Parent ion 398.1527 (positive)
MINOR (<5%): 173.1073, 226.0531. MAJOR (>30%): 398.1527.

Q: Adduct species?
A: [M+H]+
Q: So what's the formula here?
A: C21H23N3O3S
Q: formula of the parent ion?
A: C21H24N3O3S+
Q: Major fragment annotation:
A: 173.1073 C11H13N2+
Q: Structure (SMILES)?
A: CC(=O)c1ccc(S(=O)(=O)NCCn2nc(C)c(-c3ccccc3)c2C)cc1
Q: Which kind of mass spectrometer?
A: Orbitrap ID-X
Q: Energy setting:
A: NCE 20%
